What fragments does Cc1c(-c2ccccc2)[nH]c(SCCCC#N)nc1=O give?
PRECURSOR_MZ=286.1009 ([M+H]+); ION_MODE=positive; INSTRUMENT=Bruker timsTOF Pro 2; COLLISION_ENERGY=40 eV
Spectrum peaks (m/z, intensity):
85.970	10
91.055	6
104.050	3
105.034	8
115.055	36
117.071	67
130.066	3
132.081	5
142.066	4
160.077	26
174.038	3
185.072	13	C11H9N2O+
202.033	34	C11H8NOS+
217.044	21	C11H9N2OS+
219.059	100	C11H11N2OS+
286.102	9	C15H16N3OS+
